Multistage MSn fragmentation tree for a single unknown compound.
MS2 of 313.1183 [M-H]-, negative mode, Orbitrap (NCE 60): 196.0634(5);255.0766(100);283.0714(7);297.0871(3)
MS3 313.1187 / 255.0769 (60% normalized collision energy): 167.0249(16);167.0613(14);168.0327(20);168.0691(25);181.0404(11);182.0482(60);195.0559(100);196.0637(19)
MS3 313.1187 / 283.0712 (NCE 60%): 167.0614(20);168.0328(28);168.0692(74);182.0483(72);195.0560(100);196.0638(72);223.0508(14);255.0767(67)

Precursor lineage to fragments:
C17H17N2O4-, minus C3H6O gives C14H11N2O3-
C17H17N2O4-, minus C2H6 gives C15H11N2O4-
Formula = C17H18N2O4
Smiles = CCc1c(C(=O)OC)ncc2[nH]c3cc(OC)c(OC)cc3c12
Name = DMCM
